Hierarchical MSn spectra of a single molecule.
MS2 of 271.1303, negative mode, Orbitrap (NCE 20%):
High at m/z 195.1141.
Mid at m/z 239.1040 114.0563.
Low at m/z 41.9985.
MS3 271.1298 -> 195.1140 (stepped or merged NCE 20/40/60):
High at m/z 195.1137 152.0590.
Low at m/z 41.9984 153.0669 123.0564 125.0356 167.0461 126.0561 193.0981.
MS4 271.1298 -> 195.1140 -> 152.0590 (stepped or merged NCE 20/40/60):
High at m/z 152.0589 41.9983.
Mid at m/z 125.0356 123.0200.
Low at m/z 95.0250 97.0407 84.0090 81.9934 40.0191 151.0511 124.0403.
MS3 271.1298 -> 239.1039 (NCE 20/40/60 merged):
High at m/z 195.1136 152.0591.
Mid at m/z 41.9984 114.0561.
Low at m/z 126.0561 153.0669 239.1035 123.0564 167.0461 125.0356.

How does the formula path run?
C12H19N2O5- -(C2H4O3)-> C10H15N2O2- -(C3H7)-> C7H8N2O2-
C12H19N2O5- -(CH4O)-> C11H15N2O4-
1. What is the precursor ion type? [M-H]-
2. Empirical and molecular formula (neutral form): C12H20N2O5
3. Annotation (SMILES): COC(=O)NC(C(=O)N1CCCC1C(=O)O)C(C)C
